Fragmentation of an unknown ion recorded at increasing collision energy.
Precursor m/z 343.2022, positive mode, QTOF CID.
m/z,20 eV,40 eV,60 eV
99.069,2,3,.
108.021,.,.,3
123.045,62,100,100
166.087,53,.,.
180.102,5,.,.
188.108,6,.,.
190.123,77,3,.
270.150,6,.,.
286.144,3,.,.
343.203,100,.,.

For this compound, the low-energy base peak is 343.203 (C20H27N2O3+) and the high-energy base peak is 123.045 (C7H7O2+).
Adduct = [M+H]+
Fragments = 190.123 C12H16NO+, 166.087 C9H12NO2+, 123.045 C7H7O2+
Formula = C20H26N2O3
Name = 5-ethyl-N-methyl-N-{[(2S,3S)-4-methyl-3-phenylmorpholin-2-yl]methyl}furan-2-carboxamide
Smiles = CCc1ccc(C(=O)N(C)CC2OCCN(C)C2c2ccccc2)o1
